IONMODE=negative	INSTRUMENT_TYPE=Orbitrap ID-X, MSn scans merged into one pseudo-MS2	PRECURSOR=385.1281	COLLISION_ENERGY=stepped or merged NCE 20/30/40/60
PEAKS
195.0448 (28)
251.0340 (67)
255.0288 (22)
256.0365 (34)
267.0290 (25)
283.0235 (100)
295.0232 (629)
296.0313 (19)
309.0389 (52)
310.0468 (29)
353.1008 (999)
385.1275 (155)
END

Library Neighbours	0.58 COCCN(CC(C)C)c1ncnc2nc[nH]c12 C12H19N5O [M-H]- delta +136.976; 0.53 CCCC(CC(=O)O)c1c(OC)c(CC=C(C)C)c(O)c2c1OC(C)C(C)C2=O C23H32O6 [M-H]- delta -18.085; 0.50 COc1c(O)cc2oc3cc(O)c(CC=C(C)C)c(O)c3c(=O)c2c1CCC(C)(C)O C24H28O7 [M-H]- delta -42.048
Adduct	[M-H]-
Formula	C21H22O7
Fragments	353.1008 C20H17O6-; 309.0389 C17H9O6-; 295.0232 C16H7O6-; 283.0235 C15H7O6-; 256.0365 C14H8O5-; 251.0340 C15H7O4-
Class	Anthraquinones
Smiles	CCCCCC(OC)c1c(O)cc2c(c1O)C(=O)c1c(O)cc(O)cc1C2=O
Name	1,3,6,8-Tetrahydroxy-2-[(1S)-1-methoxyhexyl]anthracene-9,10-dione
Reported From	Aspergillus versicolor
